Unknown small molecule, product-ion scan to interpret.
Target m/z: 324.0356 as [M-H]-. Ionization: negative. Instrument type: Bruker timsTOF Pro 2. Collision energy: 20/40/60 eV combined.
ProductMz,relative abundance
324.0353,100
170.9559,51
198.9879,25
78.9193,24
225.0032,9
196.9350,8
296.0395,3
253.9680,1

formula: C13H16BrN3O2
groups: amide, pyridine, aryl bromide
smiles: C=C(C)CN(CC)C(=O)C(=O)Nc1cncc(Br)c1
